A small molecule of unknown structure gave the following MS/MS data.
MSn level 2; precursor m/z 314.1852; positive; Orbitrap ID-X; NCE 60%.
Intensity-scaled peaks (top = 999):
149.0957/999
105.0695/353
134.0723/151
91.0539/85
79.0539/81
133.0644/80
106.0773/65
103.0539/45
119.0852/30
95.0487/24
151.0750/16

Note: [M+H]+ assumed; M = 314.1852 - 1.0073 = 313.1779 Da.
5 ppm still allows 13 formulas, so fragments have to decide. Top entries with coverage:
C13H24ClN7 -0.8 ppm, 94%
C11H20FN9O +1.4 ppm, 99%
C8H21F2N9O2 -2.2 ppm, 69%
C18H23N3O2 -3.5 ppm, 100%
C9H25FN7O2P -3.9 ppm, 63%
Coverage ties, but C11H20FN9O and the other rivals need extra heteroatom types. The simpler C18H23N3O2 is right (-3.5 ppm; RDBE 9).
What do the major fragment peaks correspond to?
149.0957 C10H13O+, loss of C8H11N3O
133.0644 C9H9O+, loss of C9H15N3O
106.0773 C8H10+, loss of C10H14N3O2
105.0695 C8H9+, loss of C10H15N3O2
91.0539 C7H7+, loss of C11H17N3O2; benzyl/tropylium
So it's COc1c(C)cc(CN(C)C(=O)c2n[nH]c3c2CCC3)cc1C, which fits C18H23N3O2.
